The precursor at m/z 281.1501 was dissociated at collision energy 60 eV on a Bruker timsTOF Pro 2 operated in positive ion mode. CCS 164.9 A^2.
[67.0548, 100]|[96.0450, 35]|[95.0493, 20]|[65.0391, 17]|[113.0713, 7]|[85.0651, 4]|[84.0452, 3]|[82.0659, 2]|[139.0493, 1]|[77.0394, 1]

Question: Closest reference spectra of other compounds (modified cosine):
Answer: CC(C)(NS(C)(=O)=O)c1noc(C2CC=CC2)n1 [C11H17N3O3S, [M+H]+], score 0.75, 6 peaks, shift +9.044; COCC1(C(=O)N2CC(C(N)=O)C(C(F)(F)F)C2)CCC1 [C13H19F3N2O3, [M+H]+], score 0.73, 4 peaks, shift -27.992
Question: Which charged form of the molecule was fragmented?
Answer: [M+H]+
Question: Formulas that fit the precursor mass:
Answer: C14H26ClFS (+0.2 ppm), C14H20N2O4 (+1.8 ppm), C15H16N6 (-2.9 ppm); 18 CHNOPSFCl formulas within 10 ppm
Question: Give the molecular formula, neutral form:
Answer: C14H20N2O4
Question: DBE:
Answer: 6
Question: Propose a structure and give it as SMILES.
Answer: CCOC(=O)C1(C(=O)NCc2cc(C)on2)CCCC1
